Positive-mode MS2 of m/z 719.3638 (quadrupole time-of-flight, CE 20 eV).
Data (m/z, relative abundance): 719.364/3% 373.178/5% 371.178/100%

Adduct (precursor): [2M+Na]+
Q: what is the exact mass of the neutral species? 348.1871
Composition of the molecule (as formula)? C19H28N2O2S
